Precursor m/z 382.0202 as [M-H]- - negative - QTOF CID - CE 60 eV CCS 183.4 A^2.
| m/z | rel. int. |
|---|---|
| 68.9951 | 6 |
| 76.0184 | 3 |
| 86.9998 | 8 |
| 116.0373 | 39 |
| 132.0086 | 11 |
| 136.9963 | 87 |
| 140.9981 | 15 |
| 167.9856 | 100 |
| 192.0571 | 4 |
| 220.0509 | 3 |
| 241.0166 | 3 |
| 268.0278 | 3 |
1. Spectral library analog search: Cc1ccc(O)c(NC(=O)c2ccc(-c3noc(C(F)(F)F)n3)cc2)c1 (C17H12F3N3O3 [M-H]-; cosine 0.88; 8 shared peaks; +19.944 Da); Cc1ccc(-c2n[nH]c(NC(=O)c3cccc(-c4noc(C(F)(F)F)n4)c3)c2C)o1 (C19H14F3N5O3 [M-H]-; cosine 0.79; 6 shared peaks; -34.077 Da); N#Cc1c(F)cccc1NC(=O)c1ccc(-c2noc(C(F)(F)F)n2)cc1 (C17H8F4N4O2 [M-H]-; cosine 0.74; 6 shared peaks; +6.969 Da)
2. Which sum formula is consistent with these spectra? C16H9ClF3N3O3
3. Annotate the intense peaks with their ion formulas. 167.9856 C7H3ClNO2-, 136.9963 C3F3N2O-, 132.0086 C7H2NO2-
4. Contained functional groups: amide; phenol; benzene ring; trifluoromethyl; aryl chloride
5. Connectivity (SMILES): O=C(Nc1cccc(Cl)c1O)c1ccc(-c2noc(C(F)(F)F)n2)cc1
